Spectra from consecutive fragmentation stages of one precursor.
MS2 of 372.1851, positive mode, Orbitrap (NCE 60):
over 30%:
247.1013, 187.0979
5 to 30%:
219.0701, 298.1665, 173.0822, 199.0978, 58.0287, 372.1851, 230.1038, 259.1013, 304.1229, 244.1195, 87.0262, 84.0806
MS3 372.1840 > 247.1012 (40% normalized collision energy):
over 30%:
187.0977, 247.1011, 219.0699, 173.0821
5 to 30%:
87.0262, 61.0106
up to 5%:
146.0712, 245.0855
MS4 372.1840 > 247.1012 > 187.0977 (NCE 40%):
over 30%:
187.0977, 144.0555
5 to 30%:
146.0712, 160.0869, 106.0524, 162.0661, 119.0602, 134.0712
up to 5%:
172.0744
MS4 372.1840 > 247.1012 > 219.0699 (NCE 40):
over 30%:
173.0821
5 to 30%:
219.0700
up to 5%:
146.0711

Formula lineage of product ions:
C19H26N5OS+ -(C7H11NO)-> C12H15N4S+ -(C2H4S)-> C10H11N4+
C19H26N5OS+ -(C7H11NO)-> C12H15N4S+ -(C2H4)-> C10H11N4S+
ADDUCT	[M+H]+
FORMULA	C19H25N5OS
SMILES	O=C(Cn1ccnc1-c1ccnc(N2CCSCC2)c1)NC1CCCC1
